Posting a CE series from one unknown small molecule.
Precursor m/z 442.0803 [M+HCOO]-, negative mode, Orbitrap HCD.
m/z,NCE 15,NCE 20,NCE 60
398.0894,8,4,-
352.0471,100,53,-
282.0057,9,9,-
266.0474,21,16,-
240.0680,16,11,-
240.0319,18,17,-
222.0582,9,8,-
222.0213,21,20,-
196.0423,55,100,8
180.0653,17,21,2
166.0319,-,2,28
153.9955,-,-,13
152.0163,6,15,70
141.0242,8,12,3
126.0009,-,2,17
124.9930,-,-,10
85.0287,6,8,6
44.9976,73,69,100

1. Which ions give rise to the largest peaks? 240.0319 C10H10NO4S-, 196.0423 C9H10NO2S-, 166.0319 C8H8NOS-, 152.0163 C7H6NOS-, 141.0242 C6H7NOS-, 126.0009 C5H4NOS-, 124.9930 C5H3NOS-, 44.9976 CHO2-
2. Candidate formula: C17H19NO8S
3. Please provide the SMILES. Cc1oc(=O)oc1COC(=O)C1=C(C2CCCO2)SC2C(C(C)O)C(=O)N12
